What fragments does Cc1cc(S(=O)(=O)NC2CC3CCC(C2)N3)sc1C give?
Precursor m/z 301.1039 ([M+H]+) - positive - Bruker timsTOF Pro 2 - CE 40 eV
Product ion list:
| Peak m/z | intensity [%] | Annotation |
| --- | --- | --- |
| 67.054 | 3 | C5H7+ |
| 68.050 | 3 | C4H6N+ |
| 77.039 | 6 | C6H5+ |
| 82.065 | 8 | C5H8N+ |
| 84.081 | 29 | C5H10N+ |
| 91.054 | 8 | C7H7+ |
| 93.070 | 16 | C7H9+ |
| 99.026 | 3 | C5H7S+ |
| 108.081 | 2 | C7H10N+ |
| 110.097 | 100 | C7H12N+ |
| 111.027 | 5 | C6H7S+ |
| 125.108 | 3 | C7H13N2+ |
| 127.021 | 20 |  |
| 174.989 | 32 | C6H7O2S2+ |
| 189.070 | 2 | C7H13N2O2S+ |
| 301.104 | 2 | C13H21N2O2S2+ |
Collision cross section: 173.2
